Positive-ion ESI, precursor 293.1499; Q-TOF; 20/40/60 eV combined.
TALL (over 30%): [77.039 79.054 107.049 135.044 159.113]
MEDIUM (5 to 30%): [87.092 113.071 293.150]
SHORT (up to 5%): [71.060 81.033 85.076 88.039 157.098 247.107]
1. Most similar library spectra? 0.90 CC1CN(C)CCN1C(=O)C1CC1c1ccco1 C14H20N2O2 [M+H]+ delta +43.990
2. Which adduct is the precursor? [M+H]+
3. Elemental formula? C15H20N2O4
4. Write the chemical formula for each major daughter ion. 159.113 C7H15N2O2+; 135.044 C8H7O2+; 107.049 C7H7O+; 79.054 C6H7+; 77.039 C6H5+
5. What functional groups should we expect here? amide, carbamate, piperazine, furan
6. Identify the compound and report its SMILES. CCOC(=O)N1CCN(C(=O)C2CC2c2ccco2)CC1
7. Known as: ethyl 4-[2-(furan-2-yl)cyclopropanecarbonyl]piperazine-1-carboxylate
